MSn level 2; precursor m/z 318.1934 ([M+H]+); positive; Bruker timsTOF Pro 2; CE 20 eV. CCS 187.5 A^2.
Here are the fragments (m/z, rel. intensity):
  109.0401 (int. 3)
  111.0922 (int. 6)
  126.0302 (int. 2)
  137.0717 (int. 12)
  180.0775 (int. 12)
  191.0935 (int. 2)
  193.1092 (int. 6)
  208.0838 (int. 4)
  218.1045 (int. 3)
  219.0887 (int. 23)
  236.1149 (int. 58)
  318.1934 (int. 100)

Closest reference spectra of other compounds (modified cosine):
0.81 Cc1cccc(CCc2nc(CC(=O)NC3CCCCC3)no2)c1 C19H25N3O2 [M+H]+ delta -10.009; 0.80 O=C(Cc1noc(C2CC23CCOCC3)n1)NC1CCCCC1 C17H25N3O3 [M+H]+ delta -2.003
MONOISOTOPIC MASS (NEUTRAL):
317.1852
Formulas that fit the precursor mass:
C13H24FN5O3 (-0.6 ppm), C16H23N5O2 (+3.0 ppm), C13H24F5N3 (-9.2 ppm); 16 CHNOPSFCl formulas within 10 ppm
Formula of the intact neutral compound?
C16H23N5O2
Elemental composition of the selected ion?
C16H24N5O2+
Determine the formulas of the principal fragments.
236.1149 C10H14N5O2+; 219.0887 C10H11N4O2+; 218.1045 C10H12N5O+; 208.0838 C8H10N5O2+; 193.1092 C9H13N4O+; 180.0775 C8H10N3O2+; 111.0922 C6H11N2+
What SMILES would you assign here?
CCn1nc(C)cc1-c1nc(CC(=O)NC2CCCCC2)no1
